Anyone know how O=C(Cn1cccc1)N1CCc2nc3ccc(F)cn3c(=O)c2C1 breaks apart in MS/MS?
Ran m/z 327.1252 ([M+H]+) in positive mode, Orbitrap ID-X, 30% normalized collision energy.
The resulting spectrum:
Tall:
191.0612, 203.0613
Medium:
327.1247, 309.1144, 82.0649, 175.0664, 80.0493, 248.0828
Short:
137.0707, 134.0710, 149.0508, 120.0441
